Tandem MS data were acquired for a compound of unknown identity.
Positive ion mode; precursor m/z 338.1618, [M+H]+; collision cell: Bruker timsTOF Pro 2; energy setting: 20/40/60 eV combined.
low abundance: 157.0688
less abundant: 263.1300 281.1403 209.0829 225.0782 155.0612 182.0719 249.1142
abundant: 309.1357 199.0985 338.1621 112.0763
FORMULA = C18H19N5O2
GROUPS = amide, lactam, nitrile, benzene ring, pyrazole
SMILES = Cc1cc(NC(=O)C2(C)CCC(=O)NC2)nn1-c1cccc(C#N)c1
